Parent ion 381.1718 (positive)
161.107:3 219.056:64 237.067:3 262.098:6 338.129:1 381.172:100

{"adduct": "[M+H]+", "candidate_formulas": "C21H21FN4O2 (-0.9 ppm), C17H30Cl2N2O3 (+3.1 ppm), C16H24F4N4S (-3.3 ppm); 45 CHNOPSFCl formulas within 5 ppm", "formula": "C21H21FN4O2", "fragments": "262.098 C13H13FN3O2+; 237.067 C14H9N2O2+; 219.056 C11H8FN2O2+", "smiles": "COc1cn(-c2ccc(F)cc2)nc1C(=O)N1CCN(c2ccccc2)CC1", "instrument": "Orbitrap ID-X", "collision_energy": "20% (normalized)"}
